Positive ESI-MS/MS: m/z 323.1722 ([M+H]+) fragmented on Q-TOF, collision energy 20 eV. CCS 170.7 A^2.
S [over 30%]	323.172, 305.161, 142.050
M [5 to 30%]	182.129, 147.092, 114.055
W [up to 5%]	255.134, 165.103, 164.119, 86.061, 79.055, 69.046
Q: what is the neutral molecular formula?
C15H22N4O4
What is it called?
rac-N-[(1R,2R)-2-hydroxy-4-[(1H-pyrazol-1-yl)methyl]cyclopentyl]-2-(3-oxomorpholin-4-yl)acetamide
Top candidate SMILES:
O=C(CN1CCOCC1=O)NC1CC(Cn2cccn2)CC1O
